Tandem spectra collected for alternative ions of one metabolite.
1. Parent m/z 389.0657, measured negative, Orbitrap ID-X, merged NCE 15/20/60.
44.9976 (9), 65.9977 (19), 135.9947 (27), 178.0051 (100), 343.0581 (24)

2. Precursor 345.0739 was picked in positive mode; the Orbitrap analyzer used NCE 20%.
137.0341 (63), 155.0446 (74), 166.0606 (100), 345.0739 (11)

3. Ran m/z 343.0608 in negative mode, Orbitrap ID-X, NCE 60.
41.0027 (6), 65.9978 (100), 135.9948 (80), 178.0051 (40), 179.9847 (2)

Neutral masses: 344.0675 from 389.0657 as [M+HCOO]-, 344.0666 from 345.0739 as [M+H]+, 344.0681 from 343.0608 as [M-H]-.
Question: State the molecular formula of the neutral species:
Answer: C16H13ClN4O3
Question: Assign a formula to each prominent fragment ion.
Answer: from the [M-H]- precursor, 41.0027 C2HO-
Question: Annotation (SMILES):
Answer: Cn1nc(C(=O)NCc2cc(-c3ccc(Cl)cc3)on2)ccc1=O
